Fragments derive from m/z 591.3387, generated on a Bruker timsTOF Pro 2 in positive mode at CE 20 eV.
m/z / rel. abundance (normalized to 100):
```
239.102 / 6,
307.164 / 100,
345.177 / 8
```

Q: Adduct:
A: [2M+Na]+
Q: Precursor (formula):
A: C28H48N4NaO8+
Q: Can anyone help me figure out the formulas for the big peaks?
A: 307.164 C14H24N2NaO4+, 239.102 C11H15N2O4+
Q: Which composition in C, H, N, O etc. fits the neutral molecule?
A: C14H24N2O4
Q: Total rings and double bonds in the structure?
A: 4
Q: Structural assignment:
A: CCC1(C(=O)N2CCOC(C(=O)NC)C2)CCOCC1
Q: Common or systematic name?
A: 4-(4-ethyloxane-4-carbonyl)-N-methylmorpholine-2-carboxamide
